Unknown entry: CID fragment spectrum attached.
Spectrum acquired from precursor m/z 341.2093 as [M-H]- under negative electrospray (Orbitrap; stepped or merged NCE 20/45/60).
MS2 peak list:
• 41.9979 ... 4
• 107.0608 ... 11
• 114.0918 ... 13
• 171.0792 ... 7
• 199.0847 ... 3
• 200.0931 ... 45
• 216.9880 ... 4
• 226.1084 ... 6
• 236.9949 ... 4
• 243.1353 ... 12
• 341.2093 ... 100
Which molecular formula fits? C18H26N6O. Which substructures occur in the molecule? amide; pyridine. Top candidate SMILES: c1cc(Nc2cccc(C)n2)nnc1NCCNC(=O)C(CC)CC.
